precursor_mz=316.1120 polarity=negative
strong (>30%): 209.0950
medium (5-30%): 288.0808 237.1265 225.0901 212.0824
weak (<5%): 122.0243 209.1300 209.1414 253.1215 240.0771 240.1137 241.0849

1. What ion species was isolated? [M-H]-
2. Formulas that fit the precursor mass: C13H23ClF3NS (+0.3 ppm), C16H19N3O2S (-1.6 ppm), C8H21ClFN7OS (-2.6 ppm), C9H16FN9OS (+3.2 ppm); 24 CHNOPSFCl formulas within 5 ppm
3. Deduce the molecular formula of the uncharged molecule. C16H19N3O2S
4. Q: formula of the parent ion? C16H18N3O2S-
5. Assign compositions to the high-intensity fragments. 288.0808 C14H14N3O2S-, 237.1265 C15H15N3-, 209.0950 C13H11N3-
6. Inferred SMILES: Cc1nc(Nc2ccc(S(C)(=O)=O)cc2)cc(C2CCC2)n1
7. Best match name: 6-cyclobutyl-N-(4-methanesulfonylphenyl)-2-methylpyrimidin-4-amine
8. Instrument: Orbitrap ID-X
9. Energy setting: NCE 60
